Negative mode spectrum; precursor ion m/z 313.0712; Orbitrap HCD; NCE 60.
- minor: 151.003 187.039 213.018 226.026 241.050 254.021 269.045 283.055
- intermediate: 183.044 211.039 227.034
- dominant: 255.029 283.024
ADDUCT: [M-H]-
FORMULA: C17H14O6
NAME: Ermanin
SMILES: COc1ccc(-c2oc3cc(O)cc(O)c3c(=O)c2OC)cc1
REPORTED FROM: Tanacetum microphyllum, Agnorhiza bolanderi, Zingiber zerumbet, Zingiber ottensii, among others
